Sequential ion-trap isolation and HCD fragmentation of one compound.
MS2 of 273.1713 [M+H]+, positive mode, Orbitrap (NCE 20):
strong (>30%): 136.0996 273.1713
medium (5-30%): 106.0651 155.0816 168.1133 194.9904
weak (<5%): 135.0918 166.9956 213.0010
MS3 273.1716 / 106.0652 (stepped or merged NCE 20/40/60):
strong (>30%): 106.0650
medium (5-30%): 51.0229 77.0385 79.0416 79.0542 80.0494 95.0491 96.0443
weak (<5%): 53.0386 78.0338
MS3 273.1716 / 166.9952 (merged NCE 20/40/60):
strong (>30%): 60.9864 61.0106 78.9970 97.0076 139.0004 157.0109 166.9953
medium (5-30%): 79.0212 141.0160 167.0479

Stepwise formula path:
C15H21N4O+, minus C8H13N3O gives C7H8N+
Formula: C15H20N4O
Smiles: CC(c1ccncc1)N(C)C(=O)c1ccn(C(C)C)n1
Name: N-methyl-1-(propan-2-yl)-N-[1-(pyridin-4-yl)ethyl]-1H-pyrazole-3-carboxamide
